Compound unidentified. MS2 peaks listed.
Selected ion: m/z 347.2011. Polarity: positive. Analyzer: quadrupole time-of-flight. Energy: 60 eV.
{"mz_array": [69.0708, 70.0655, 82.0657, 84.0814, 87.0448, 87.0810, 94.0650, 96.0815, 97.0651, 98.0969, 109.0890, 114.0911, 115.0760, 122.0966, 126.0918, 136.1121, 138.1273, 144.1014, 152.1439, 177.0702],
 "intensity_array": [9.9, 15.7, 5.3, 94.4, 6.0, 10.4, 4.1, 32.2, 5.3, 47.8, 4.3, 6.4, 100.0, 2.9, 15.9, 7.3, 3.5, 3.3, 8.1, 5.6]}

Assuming [M+H]+, what neutral mass results? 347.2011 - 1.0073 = 346.1938 Da.
Of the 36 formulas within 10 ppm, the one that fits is C16H30N2O4S (+3.5 ppm, RDBE 3).
Fragment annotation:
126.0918 C7H12NO+, loss of C9H19NO3S
115.0760 C6H11O2+, loss of C10H20N2O2S
98.0969 C6H12N+, loss of C10H19NO4S
96.0815 C6H10N+, loss of C10H21NO4S
84.0814 C5H10N+, loss of C11H21NO4S; tetrahydropyridinium (piperidine type)
Fragment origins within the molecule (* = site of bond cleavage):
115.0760 *CCC(C)(C)C(=O)O
98.0969 *CN1CCCC(*)C1
96.0815 *CN1CCCC(*)C1
84.0814 *NC1CCCC1
The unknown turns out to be 4-[3-(cyclopentylsulfamoyl)piperidin-1-yl]-2,2-dimethylbutanoic acid; its formula is C16H30N2O4S and its SMILES is CC(C)(CCN1CCCC(S(=O)(=O)NC2CCCC2)C1)C(=O)O.
